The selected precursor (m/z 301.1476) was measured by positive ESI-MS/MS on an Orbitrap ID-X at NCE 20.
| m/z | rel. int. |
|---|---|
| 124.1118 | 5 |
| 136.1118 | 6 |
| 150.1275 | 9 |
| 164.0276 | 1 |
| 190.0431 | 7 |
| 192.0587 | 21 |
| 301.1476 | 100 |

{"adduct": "[M+H]+", "formula": "C16H20N4S", "precursor_ion": "C16H21N4S+", "fragments": "192.0587 C9H10N3S+; 190.0431 C9H8N3S+; 150.1275 C10H16N+; 136.1118 C9H14N+; 124.1118 C8H14N+", "smiles": "c1nc(N2CC(N3CC4CCCC4C3)C2)c2ccsc2n1"}
